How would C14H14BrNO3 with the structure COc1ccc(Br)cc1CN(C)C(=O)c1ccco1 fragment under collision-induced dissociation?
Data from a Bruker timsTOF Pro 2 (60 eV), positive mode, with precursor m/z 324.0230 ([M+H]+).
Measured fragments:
- 90.0466	100.0 (C7H6+)
- 89.0389	59.0 (C7H5+)
- 168.9650	38.6 (C7H6Br+)
- 95.0133	8.4 (C5H3O2+)
- 92.0619	6.0 (C7H8+)
